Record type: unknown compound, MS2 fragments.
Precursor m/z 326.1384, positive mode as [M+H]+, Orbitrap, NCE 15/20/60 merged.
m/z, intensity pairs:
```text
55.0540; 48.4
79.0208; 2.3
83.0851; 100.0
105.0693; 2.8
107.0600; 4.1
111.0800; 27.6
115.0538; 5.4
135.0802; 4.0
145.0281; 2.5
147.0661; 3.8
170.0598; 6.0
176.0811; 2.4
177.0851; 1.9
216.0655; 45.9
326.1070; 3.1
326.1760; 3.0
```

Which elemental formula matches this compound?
C19H19NO4
Functional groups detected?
ester, benzene ring, furan
What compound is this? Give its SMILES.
O=C(OCc1cc(-c2cc3ccccc3o2)on1)C1CCCCC1
